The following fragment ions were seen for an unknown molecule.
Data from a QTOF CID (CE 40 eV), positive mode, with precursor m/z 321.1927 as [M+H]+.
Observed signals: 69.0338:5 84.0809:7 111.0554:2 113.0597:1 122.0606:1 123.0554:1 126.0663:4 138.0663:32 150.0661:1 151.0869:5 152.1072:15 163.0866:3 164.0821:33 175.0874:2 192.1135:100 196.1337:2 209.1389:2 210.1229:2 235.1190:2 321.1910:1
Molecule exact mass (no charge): 320.1848
Which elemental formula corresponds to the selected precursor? C16H25N4O3+
List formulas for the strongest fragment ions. 192.1135 C10H14N3O+; 164.0821 C8H10N3O+; 152.1072 C9H14NO+; 138.0663 C6H8N3O+; 84.0809 C5H10N+
Assignment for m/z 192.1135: C10H14N3O+
What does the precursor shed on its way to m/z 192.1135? C6H11NO2
Can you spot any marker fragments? 84.0809 = tetrahydropyridinium (piperidine type)
What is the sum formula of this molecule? C16H24N4O3
How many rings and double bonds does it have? 7
Functional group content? amide; aniline nitrogen; piperidine
Propose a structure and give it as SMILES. CC1OCCC1C(=O)NC1CCCN(c2nccn(C)c2=O)C1
